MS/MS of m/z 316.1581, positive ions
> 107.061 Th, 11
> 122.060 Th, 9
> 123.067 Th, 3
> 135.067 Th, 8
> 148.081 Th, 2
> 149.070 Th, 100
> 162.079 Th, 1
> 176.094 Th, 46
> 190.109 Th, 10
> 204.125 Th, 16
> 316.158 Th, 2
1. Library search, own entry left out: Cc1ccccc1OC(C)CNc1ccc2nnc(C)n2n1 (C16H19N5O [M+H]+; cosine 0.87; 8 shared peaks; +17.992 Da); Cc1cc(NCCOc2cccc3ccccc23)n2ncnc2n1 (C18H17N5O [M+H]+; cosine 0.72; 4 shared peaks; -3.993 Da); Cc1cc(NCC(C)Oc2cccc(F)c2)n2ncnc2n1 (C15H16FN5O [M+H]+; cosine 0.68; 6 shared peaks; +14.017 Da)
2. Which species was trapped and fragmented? [M+H]+
3. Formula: C16H18FN5O
4. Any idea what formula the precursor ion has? C16H19FN5O+
5. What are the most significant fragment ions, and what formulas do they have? 190.109 C9H12N5+; 176.094 C8H10N5+
6. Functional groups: benzene ring; aryl fluoride
7. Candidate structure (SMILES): CCC(CNc1ccc2nnc(C)n2n1)Oc1ccccc1F
8. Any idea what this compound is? N-[2-(2-fluorophenoxy)butyl]-3-methyl-[1,2,4]triazolo[4,3-b]pyridazin-6-amine
9. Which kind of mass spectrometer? Bruker timsTOF Pro 2
10. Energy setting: 40 eV
